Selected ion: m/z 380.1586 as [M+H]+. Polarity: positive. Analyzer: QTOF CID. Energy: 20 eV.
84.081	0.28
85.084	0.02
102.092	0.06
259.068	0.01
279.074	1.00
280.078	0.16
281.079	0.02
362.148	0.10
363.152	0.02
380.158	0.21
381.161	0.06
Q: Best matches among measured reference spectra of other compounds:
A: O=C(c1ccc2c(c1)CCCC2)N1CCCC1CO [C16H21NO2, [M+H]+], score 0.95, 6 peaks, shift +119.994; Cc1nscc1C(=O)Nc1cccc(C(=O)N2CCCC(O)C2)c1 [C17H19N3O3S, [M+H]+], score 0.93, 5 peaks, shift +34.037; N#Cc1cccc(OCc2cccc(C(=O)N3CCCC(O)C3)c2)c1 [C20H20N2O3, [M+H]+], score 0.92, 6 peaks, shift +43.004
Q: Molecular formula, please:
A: C19H20F3N3O2
Q: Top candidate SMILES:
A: c1(C(F)(F)F)ncccc1CNc1ccccc1C(=O)N1CCCC1CO
